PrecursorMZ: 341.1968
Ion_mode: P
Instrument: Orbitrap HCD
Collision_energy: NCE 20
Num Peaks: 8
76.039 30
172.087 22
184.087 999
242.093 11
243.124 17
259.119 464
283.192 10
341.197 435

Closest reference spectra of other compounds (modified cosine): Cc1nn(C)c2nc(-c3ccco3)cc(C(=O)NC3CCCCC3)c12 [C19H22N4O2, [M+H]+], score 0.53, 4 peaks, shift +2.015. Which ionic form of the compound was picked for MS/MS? [M+H]+. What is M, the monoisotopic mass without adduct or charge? 340.1899. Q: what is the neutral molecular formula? C19H24N4O2. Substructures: amide, pyridine, imidazole. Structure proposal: O=C(COC1CCCCC1)N1CCc2[nH]cnc2C1c1cccnc1.
